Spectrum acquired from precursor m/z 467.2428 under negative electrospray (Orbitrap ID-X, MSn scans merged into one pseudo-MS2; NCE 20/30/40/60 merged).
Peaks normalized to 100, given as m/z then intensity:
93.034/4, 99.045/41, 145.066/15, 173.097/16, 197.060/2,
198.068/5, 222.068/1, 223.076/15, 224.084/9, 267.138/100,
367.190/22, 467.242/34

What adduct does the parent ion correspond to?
[M-H]-
If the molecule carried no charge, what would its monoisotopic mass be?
468.2512
Formula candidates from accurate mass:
C18H37ClF4N4O3 (+2.2 ppm), C28H36O6 (-2.4 ppm), C19H38F2N6OS2 (-3.4 ppm); 69 CHNOPSFCl formulas within 5 ppm
Suggest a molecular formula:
C28H36O6
List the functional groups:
carboxylic acid, benzene ring
Canonical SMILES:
CCC(C)(Oc1ccc(C2(c3ccc(OC(C)(CC)C(=O)O)cc3)CCCCC2)cc1)C(=O)O
Q: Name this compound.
clinofibrate
